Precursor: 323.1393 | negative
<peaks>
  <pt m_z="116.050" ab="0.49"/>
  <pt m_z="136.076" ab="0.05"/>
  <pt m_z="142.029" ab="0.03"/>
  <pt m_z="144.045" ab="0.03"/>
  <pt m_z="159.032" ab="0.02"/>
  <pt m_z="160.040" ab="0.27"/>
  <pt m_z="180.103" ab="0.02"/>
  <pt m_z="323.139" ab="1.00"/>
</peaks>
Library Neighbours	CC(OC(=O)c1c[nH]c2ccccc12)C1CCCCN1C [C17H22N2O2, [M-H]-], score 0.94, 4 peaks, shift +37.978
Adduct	[M-H]-
Candidate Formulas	C14H20F4N2O2 (+1.5 ppm), C19H20N2O3 (-2.5 ppm), C11H22ClFN6O2 (-3.4 ppm); 22 CHNOPSFCl formulas within 5 ppm
Formula	C19H20N2O3
Precursor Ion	C19H19N2O3-
Class	Indolecarboxylic acids and derivatives
Smiles	O=C(OC1CC2CC3CC(C1)N2CC3=O)c1c[nH]c2ccccc12
Name	dolasetron
Instrument	Orbitrap ID-X
Collision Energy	merged NCE 20/45/60
